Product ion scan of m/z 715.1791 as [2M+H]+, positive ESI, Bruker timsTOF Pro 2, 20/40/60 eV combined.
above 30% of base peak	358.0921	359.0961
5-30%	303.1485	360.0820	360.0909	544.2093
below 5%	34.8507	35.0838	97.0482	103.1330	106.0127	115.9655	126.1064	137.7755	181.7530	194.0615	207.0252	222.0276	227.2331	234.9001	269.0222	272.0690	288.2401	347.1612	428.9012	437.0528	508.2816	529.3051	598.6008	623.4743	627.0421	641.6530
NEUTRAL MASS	357.0856
FORMULA	C16H15ClF3N3O
SMILES	O=C(c1cnn(-c2cccc(Cl)c2)c1)N1CCC(C(F)(F)F)CC1
